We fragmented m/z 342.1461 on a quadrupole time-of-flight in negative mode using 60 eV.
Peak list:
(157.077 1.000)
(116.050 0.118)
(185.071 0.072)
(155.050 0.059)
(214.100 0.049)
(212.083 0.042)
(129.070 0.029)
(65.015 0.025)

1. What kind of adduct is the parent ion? [M-H]-
2. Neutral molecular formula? C18H21N3O4
3. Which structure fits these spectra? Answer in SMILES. Cc1ccc(-c2cc(C(=O)N(CC(=O)O)C3CCOCC3)[nH]n2)cc1
